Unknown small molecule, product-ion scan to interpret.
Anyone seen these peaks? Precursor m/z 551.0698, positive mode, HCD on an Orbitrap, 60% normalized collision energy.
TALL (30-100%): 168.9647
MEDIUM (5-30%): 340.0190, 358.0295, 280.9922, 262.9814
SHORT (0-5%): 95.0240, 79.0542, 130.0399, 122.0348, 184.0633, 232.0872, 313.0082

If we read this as [M+H]+, the neutral should be 551.0698 - 1.0073 = 550.0625 Da.
Elemental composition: C21H23BrN6O5S, -1.6 ppm, RDBE 13.
Given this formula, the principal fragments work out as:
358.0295 C15H13BrN5O+, loss of C6H11NO4S
340.0190 C15H11BrN5+, loss of C6H13NO5S
262.9814 C11H8BrN2O+, loss of C10H16N4O4S
184.0633 C5H14NO4S+, loss of C16H10BrN5O
168.9647 C7H6Br+, loss of C14H18N6O5S
130.0399 C7H4N3+, loss of C14H20BrN3O5S
122.0348 C5H4N3O+, loss of C16H20BrN3O4S
95.0240 C4H3N2O+, loss of C17H21BrN4O4S
79.0542 C6H7+, loss of C15H17BrN6O5S
Match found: C21H23BrN6O5S / NS(=O)(=O)OCC1CC(Nc2ncncc2C(=O)c2ccn(Cc3cccc(Br)c3)n2)CC1O
